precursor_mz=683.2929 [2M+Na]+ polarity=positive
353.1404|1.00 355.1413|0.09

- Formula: C17H22N4OS
- Instrument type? Bruker timsTOF Pro 2
- Energy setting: 40 eV
- Collision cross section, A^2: 254.1
